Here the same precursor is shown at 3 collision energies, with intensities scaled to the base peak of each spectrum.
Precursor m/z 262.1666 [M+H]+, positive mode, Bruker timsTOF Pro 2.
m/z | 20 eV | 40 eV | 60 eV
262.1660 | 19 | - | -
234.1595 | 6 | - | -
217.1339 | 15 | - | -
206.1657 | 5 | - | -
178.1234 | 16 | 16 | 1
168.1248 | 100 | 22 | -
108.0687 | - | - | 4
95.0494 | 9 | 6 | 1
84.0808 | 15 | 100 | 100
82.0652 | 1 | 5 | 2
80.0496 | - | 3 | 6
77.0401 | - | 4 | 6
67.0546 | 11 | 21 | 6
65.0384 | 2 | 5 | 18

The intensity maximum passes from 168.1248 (C7H14N5+) at low energy to 84.0808 (C5H10N+) at high energy.
{"fragments": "178.1234 C11H16NO+, 168.1248 C7H14N5+, 84.0808 C5H10N+, 67.0546 C5H7+, 65.0384 C5H5+", "formula": "C13H19N5O", "smiles": "O=C(C1CC12CC2)N1CCCCC1Cc1nn[nH]n1", "name": "1-{spiro[2.2]pentane-1-carbonyl}-2-[(2H-1,2,3,4-tetrazol-5-yl)methyl]piperidine"}
